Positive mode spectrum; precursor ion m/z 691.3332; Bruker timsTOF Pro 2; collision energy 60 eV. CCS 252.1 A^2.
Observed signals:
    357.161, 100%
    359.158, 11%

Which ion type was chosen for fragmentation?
[2M+Na]+
Empirical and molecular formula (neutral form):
C18H26N2O2S
